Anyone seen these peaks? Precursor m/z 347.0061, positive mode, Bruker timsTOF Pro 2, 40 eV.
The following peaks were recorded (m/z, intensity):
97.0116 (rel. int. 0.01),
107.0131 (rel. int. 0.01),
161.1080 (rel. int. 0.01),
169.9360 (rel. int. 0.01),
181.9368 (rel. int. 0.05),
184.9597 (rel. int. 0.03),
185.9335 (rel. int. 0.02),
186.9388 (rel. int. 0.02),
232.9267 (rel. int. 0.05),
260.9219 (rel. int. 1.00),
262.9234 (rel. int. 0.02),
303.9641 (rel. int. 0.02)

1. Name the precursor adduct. [M+H]+
2. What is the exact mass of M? 345.9987
3. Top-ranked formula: C12H15BrN2O3S
4. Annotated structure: C1CNCCN1C(=O)c1cc(S(C)(=O)=O)ccc1Br
5. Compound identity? 1-(2-bromo-5-methanesulfonylbenzoyl)piperazine
